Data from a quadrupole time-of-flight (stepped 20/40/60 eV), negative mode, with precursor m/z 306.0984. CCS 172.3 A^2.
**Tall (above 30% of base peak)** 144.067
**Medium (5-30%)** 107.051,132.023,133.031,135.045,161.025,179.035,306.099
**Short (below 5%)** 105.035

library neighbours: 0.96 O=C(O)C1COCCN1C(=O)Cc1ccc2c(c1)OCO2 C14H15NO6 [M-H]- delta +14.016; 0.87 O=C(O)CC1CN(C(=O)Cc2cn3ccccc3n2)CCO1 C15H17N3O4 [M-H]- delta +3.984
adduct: [M-H]-
candidate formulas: C15H17NO6 (+0.3 ppm), C12H18FNO7 (-3.4 ppm), C13H22FNO2S2 (-6.3 ppm); 38 CHNOPSFCl formulas within 10 ppm
formula: C15H17NO6
rdbe: 8
smiles: O=C(O)CC1CN(C(=O)Cc2ccc3c(c2)OCO3)CCO1
name: 2-{4-[2-(1,3-dioxaindan-5-yl)acetyl]morpholin-2-yl}acetic acid
